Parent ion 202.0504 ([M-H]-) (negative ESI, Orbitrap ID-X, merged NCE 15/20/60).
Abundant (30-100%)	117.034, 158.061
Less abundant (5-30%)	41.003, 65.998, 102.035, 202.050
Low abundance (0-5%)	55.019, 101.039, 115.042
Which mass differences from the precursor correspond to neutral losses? CO2 (carbon dioxide) to 158.061. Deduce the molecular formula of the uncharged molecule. C11H9NO3. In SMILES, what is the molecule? Cc1noc(-c2ccccc2)c1C(=O)O. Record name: 3-methyl-5-phenylisoxazole-4-carboxylic acid.
